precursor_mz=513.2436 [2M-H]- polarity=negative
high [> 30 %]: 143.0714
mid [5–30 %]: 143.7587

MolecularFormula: C12H19NO5. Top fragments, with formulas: 143.0714 C7H11O3-. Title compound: 4-[2-(cyclopropylmethoxy)propanoyl]morpholine-3-carboxylic acid. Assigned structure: CC(OCC1CC1)C(=O)N1CCOCC1C(=O)O. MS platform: Bruker timsTOF Pro 2. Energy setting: 60 eV. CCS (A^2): 226.8.
